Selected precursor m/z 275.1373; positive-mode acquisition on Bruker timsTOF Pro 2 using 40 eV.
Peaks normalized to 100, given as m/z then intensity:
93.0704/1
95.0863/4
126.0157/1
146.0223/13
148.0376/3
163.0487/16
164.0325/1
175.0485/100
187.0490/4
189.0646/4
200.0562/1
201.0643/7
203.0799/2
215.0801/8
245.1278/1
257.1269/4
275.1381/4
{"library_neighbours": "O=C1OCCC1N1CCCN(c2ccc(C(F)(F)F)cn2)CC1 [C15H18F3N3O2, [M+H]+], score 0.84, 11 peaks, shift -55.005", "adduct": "[M+H]+", "formula": "C13H17F3N2O", "fragments": "215.0801 C10H10F3N2+, 201.0643 C9H8F3N2+, 175.0485 C7H6F3N2+, 163.0487 C6H6F3N2+, 146.0223 C6H3F3N+", "smiles": "CC1CCC(CO)CN1c1ccc(C(F)(F)F)cn1"}
